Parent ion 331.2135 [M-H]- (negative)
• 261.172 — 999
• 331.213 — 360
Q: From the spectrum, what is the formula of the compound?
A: C18H28N4O2
Q: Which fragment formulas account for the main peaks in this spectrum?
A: 261.172 C14H21N4O-
Q: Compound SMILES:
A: c1c(CNC(=O)C2CCCCN2C(=O)CCC)ccnc1N(C)C
Q: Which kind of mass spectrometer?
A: Bruker timsTOF Pro 2
Q: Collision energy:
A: 20 eV
Q: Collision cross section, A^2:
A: 185.8
